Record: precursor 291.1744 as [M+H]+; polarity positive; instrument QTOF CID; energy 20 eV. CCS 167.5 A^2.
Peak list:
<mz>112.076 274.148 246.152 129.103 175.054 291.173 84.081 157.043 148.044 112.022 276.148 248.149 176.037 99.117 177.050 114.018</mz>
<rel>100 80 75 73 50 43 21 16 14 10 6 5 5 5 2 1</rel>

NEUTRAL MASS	290.1664
PRECURSOR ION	C13H27N2O3S+
FRAGMENTS	274.148 C13H24NO3S+; 246.152 C12H24NO2S+; 175.054 C6H11N2O2S+; 129.103 C6H13N2O+; 112.076 C6H10NO+
NEUTRAL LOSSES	H3N (ammonia) to 274.148, CH3NO (formamide (or NH3 + CO)) to 246.152
DIAGNOSTIC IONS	84.081 = tetrahydropyridinium (piperidine type)
FORMULA	C13H26N2O3S
RDBE	2
GROUPS	amide, sulfonamide, piperidine
SMILES	C(C)(C)C(C)(C)CS(=O)(=O)N1CCC(C(N)=O)CC1
